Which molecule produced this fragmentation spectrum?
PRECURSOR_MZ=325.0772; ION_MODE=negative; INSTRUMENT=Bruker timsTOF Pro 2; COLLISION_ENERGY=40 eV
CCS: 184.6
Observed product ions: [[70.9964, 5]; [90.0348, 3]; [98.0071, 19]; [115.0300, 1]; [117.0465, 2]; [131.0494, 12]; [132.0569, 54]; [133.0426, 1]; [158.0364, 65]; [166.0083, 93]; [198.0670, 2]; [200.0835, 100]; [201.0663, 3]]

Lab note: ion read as [M-H]-, so M = 325.0772 + 1.0073 = 326.0845 Da.
Mass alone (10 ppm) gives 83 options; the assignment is C16H14N4O2S, error +2.2 ppm, RDBE 12.
Subformula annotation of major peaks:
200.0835 C11H10N3O-, loss of C5H3NOS
166.0083 C6H4N3OS-, loss of C10H9NO
158.0364 C8H4N3O-, loss of C8H9NOS
132.0569 C7H6N3-, loss of C9H7NO2S
131.0494 C9H7O-, loss of C7H6N4OS
98.0071 C4H4NS-, loss of C12H9N3O2
90.0348 C6H4N-, loss of C10H9N3O2S
Interpreted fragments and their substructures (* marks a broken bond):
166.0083 *c1noc(-c2scnc2C)n1
158.0364 *Nc1cccc(-c2noc(*)n2)c1
98.0071 *c1scnc1C
90.0348 *Nc1cccc(*)c1
In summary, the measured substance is Cc1ncsc1-c1nc(-c2cccc(NC(=O)C3CC3)c2)no1, of composition C16H14N4O2S.
